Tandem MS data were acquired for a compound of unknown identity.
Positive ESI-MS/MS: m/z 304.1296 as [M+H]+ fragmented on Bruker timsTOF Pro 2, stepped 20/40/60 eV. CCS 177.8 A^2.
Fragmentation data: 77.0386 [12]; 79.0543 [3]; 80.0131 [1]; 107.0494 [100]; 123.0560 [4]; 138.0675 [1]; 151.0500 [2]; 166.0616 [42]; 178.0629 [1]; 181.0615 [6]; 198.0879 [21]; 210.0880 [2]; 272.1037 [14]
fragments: 272.1037 C14H14N3O3+; 198.0879 C8H12N3O3+; 181.0615 C8H9N2O3+; 166.0616 C7H8N3O2+; 123.0560 C6H7N2O+; 107.0494 C7H7O+; 77.0386 C6H5+
neutral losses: CH4O (methanol) to 272.1037
diagnostic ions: 107.0494 = hydroxybenzyl, 77.0386 = phenyl
formula: C15H17N3O4
rdbe: 9
smiles: COCCn1nc(C(=O)NCc2ccc(O)cc2)ccc1=O
name: N-[(4-hydroxyphenyl)methyl]-1-(2-methoxyethyl)-6-oxo-1,6-dihydropyridazine-3-carboxamide
